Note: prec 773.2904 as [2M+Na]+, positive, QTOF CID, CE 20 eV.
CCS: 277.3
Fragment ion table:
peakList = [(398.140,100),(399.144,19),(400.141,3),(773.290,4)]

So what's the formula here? C20H25NO4S. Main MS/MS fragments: 398.140 C20H25NNaO4S+.
